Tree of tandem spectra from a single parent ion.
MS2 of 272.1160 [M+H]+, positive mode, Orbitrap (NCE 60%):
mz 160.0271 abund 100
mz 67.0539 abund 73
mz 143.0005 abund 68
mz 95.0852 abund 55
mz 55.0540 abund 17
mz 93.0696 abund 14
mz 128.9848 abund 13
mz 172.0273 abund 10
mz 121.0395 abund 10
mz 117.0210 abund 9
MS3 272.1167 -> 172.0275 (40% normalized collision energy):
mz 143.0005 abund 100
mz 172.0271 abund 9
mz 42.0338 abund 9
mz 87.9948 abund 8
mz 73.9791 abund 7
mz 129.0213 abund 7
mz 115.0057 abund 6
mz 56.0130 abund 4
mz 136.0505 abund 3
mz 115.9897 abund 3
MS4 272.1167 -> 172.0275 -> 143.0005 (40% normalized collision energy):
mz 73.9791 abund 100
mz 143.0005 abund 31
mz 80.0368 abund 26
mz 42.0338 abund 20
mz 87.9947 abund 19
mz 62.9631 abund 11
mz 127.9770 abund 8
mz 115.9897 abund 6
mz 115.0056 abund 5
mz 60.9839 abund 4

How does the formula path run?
C12H19ClN3O2+ -(C6H12O)-> C6H7ClN3O+ -(CH3N)-> C5H4ClN2O+
{"formula": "C12H18ClN3O2", "smiles": "COc1ncc(Cl)c(NCC2(O)CCCCC2)n1"}
